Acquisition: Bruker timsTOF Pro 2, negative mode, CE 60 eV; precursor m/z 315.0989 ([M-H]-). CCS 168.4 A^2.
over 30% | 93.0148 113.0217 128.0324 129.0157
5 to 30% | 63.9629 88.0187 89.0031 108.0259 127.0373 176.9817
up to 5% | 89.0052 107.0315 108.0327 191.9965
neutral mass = 316.1057
precursor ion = C14H17F2N2O2S-
fragments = 113.0217 C6H3F2-; 93.0148 C6H2F-; 63.9629 O2S-
formula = C14H18F2N2O2S
rdbe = 6
groups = tertiary amine, sulfonamide, benzene ring, piperidine, pyrrolidine, aryl fluoride
smiles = O=S(=O)(NC1CCN2CCCCC12)c1cc(F)cc(F)c1
